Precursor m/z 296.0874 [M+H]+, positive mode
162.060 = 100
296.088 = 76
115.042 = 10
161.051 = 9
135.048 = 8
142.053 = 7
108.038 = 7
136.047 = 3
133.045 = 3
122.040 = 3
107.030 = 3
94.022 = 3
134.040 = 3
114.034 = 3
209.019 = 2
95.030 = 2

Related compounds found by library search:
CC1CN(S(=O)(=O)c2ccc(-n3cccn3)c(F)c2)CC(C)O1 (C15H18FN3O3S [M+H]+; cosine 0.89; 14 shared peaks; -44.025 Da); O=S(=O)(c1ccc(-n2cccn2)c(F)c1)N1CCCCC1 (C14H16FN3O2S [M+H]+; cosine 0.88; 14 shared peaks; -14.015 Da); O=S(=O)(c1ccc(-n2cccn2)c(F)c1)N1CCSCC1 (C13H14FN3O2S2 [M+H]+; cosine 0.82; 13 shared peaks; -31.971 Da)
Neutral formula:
C13H14FN3O2S
Which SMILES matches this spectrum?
CC1(NS(=O)(=O)c2ccc(-n3cccn3)c(F)c2)CC1
Which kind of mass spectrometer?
Bruker timsTOF Pro 2
CE:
stepped 20/40/60 eV
